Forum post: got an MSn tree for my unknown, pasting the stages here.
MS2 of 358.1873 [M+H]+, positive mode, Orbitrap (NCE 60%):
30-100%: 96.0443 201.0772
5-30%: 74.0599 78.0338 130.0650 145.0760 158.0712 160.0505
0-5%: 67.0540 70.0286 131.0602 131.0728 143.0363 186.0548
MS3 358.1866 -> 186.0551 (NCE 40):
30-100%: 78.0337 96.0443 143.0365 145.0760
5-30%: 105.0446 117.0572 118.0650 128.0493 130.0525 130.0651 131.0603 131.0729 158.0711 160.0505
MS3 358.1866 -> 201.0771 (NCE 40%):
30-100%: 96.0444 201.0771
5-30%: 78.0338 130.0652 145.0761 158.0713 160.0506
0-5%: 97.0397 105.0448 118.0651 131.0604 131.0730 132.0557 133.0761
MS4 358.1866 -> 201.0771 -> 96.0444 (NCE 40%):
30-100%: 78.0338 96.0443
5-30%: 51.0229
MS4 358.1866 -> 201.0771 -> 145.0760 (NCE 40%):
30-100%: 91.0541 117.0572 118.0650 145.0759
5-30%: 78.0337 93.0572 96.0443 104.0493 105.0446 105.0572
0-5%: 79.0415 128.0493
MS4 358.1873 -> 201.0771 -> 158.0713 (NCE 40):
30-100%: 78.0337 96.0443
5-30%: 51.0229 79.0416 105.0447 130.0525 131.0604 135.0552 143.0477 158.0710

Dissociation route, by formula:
C18H24N5O3+ -(C8H15NO2)-> C10H9N4O+ -(C5H3N3)-> C5H6NO+
C18H24N5O3+ -(C8H15NO2)-> C10H9N4O+ -(CN2O)-> C9H9N2+
C18H24N5O3+ -(C8H15NO2)-> C10H9N4O+ -(CHNO)-> C9H8N3+
Which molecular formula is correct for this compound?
C18H23N5O3
Best-matching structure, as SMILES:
Cc1cc(NC(=O)N2CCOC3(CCCOC3)C2)n(-c2ccccn2)n1
